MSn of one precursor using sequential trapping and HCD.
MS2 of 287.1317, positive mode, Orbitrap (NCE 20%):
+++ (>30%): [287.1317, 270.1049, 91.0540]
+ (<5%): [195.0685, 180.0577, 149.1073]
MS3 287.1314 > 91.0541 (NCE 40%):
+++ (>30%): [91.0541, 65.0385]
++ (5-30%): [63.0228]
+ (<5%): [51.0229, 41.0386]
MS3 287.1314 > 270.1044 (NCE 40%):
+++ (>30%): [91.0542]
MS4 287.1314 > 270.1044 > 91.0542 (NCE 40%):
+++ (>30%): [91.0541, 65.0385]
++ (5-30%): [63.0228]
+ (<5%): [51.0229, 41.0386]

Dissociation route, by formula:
C17H20ClN2+ -(C10H13ClN2)-> C7H7+
C17H20ClN2+ -(H3N)-> C17H17ClN+ -(C10H10ClN)-> C7H7+
adduct: [M+H]+
formula: C17H19ClN2
smiles: NC1CN(Cc2ccccc2)CC1c1ccc(Cl)cc1
